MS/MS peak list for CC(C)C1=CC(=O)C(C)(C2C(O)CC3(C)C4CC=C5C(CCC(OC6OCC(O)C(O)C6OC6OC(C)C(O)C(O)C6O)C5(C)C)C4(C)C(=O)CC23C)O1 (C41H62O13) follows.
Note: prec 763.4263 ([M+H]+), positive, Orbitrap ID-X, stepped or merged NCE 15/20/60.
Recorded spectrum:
above 30% of base peak: [485.326 [C30H45O5+]]
5-30%: [105.069 [C8H9+] 107.085 [C8H11+] 119.085 [C9H11+] 135.080 [C9H11O+] 173.132 [C13H17+] 175.111 [C12H15O+] 175.148 [C13H19+] 309.221 [C22H29O+] 449.305 [C30H41O3+] 467.315 [C30H43O4+] 617.369 [C35H53O9+]]
below 5%: [93.069 [C7H9+] 109.101 [C8H13+] 131.085 [C10H11+] 133.101 [C10H13+]]
